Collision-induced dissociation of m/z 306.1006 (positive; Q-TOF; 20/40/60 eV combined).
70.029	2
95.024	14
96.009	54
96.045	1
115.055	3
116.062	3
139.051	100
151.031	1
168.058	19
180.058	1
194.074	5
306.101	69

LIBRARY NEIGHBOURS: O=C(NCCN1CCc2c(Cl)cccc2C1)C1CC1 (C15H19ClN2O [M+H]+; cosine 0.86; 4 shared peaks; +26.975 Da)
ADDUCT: [M+H]+
CANDIDATE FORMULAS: C15H16ClN3O2 (+0.7 ppm), C11H14F3N5S (+3.7 ppm), C7H14F3N5O5 (-4.5 ppm), C8H13ClFN9O (+5.8 ppm), C10H22ClFNO4P (-8.4 ppm); 49 CHNOPSFCl formulas within 10 ppm
FORMULA: C15H16ClN3O2
FRAGMENTS: 194.074 C11H13ClN+, 168.058 C9H11ClN+, 139.051 C6H7N2O2+, 96.009 C4H2NO2+, 95.024 C4H3N2O+
GROUPS: amide; tertiary amine; benzene ring; aryl chloride
SMILES: O=C(NCCN1CCc2c(Cl)cccc2C1)c1ccon1
NAME: N-[2-(5-chloro-1,2,3,4-tetrahydroisoquinolin-2-yl)ethyl]-1,2-oxazole-3-carboxamide
